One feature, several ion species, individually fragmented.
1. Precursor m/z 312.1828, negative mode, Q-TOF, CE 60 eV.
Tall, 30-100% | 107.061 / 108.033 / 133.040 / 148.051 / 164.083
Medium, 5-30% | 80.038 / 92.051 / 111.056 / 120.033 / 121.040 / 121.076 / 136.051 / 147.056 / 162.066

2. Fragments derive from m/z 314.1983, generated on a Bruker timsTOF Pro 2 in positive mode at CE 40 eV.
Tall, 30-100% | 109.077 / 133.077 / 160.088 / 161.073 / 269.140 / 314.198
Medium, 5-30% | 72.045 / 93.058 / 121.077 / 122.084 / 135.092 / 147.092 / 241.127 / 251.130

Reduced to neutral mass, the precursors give 313.1901 from 312.1828 as [M-H]-, 313.1910 from 314.1983 as [M+H]+.
Elemental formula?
C17H23N5O
Major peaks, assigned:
from the [M-H]- precursor, 164.083 C8H10N3O-; 148.051 C7H6N3O-; 136.051 C6H6N3O-; 133.040 C7H5N2O-; 107.061 C6H7N2-
Structure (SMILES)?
Cc1cc(N2CCCC(c3n[nH]cc3C(=O)N(C)C)C2)ccn1
